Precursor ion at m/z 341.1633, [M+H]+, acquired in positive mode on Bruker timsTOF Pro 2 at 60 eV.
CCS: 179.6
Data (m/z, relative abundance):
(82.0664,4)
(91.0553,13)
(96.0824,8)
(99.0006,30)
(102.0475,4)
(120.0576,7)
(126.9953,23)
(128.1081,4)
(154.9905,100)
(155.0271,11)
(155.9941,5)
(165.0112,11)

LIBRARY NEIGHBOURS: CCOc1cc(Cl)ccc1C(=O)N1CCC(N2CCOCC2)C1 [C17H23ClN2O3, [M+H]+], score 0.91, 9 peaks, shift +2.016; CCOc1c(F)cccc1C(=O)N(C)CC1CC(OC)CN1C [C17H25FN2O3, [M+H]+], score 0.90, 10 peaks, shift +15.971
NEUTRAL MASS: 340.1554
FORMULA: C17H25ClN2O3
SMILES: CCOc1cc(Cl)ccc1C(=O)N(C)CC1CC(OC)CN1C
